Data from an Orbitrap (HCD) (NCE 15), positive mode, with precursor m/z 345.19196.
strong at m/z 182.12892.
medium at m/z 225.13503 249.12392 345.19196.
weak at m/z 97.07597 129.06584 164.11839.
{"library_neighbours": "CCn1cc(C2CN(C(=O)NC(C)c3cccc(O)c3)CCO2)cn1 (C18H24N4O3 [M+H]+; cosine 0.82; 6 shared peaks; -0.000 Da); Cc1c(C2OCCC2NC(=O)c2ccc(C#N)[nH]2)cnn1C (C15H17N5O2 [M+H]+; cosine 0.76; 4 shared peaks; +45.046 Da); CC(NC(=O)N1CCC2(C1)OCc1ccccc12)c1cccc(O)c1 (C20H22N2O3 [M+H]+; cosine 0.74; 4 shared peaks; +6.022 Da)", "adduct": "[M+H]+", "candidate_formulas": "C18H24N4O3 (-0.5 ppm), C11H24N10OS (-2.4 ppm), C15H25FN4O4 (-3.8 ppm), C18H27ClF2N2 (+4.7 ppm); 22 CHNOPSFCl formulas within 5 ppm", "formula": "C18H24N4O3", "precursor_ion": "C18H25N4O3+", "fragments": "249.12392 C13H17N2O3+, 225.13503 C10H17N4O2+, 182.12892 C9H16N3O+, 129.06584 C5H9N2O2+", "groups": "phenol; urea; benzene ring; pyrazole", "smiles": "Cc1c(C2OCCC2NC(=O)NC(C)c2cccc(O)c2)cnn1C"}
